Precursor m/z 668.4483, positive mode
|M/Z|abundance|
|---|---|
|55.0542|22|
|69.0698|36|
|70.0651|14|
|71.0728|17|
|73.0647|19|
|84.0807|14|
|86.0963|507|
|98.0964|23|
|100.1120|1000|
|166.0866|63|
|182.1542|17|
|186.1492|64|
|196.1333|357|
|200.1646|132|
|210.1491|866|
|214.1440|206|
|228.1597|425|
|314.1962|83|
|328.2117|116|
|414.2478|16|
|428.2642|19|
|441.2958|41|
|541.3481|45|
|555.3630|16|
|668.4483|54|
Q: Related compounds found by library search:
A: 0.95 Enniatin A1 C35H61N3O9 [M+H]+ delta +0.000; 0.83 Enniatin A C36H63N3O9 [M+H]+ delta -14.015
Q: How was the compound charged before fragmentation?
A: [M+H]+
Q: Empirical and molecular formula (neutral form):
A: C35H61N3O9
Q: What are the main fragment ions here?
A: 86.0963 C5H12N+
Q: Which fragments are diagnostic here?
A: 86.0963 = leucine/isoleucine immonium
Q: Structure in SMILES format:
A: CCC(C)C1C(=O)OC(C(C)C)C(=O)N(C)C(C(C)C)C(=O)OC(C(C)C)C(=O)N(C)C(C(C)C)C(=O)OC(CC(C)C)C(=O)N1C
Q: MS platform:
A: Orbitrap ID-X
Q: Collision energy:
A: stepped or merged NCE 20/30/60
